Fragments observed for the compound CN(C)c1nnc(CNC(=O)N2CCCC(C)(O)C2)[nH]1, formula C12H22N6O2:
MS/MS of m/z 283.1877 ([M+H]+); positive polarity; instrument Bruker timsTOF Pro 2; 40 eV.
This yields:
       M/Z   Relative assignment
   70.0667          3     C4H8N+
   71.0623          6    C3H7N2+
   98.0974         50    C6H12N+
  116.1079          3   C6H14NO+
  125.0830        100    C5H9N4+
  142.0873          5  C7H12NO2+
  168.0891          9  C6H10N5O+
CCS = 167.4
